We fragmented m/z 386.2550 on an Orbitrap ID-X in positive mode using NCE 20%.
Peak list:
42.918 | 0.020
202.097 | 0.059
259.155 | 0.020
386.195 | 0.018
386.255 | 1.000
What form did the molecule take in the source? [M]+
Proposed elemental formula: C23H34N2O3
Identify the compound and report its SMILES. COc1ccccc1C(CNC(=O)C1(C2CC2)CCOCC1)N1CCCCC1
Common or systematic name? 4-cyclopropyl-N-[2-(2-methoxyphenyl)-2-(piperidin-1-yl)ethyl]oxane-4-carboxamide
